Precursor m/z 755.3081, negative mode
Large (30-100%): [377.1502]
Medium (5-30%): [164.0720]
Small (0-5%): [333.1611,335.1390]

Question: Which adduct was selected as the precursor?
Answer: [2M-H]-
Question: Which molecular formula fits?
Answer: C22H22N2O4
Question: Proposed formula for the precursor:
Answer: C44H43N4O8-
Question: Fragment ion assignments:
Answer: 377.1502 C22H21N2O4-, 164.0720 C9H10NO2-
Question: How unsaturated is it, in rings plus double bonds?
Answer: 13
Question: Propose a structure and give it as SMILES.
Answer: CC(=O)N1C=Cc2ccccc2C1CC(=O)NC(Cc1ccccc1)C(=O)O
Question: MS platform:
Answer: Bruker timsTOF Pro 2
Question: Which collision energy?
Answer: 40 eV
Question: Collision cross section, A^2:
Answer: 266.5
